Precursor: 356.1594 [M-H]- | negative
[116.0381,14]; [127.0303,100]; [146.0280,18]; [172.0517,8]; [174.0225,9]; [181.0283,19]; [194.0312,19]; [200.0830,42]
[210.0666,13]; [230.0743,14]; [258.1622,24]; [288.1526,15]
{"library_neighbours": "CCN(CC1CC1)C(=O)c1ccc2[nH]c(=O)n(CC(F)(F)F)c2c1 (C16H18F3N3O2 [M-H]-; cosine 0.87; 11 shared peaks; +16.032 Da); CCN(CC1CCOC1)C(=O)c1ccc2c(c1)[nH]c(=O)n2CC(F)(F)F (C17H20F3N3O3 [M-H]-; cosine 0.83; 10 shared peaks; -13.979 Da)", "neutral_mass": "357.1664", "formula": "C17H22F3N3O2", "precursor_ion": "C17H21F3N3O2-", "fragments": "210.0666 C12H8N3O-; 200.0830 C11H10N3O-; 172.0517 C9H6N3O-; 127.0303 C8H3N2-; 116.0381 C7H4N2-", "smiles": "CCC(C)CN(CC)C(=O)c1ccc2[nH]c(=O)n(CC(F)(F)F)c2c1", "instrument": "Bruker timsTOF Pro 2", "collision_energy": "60 eV", "ccs": "184.7"}
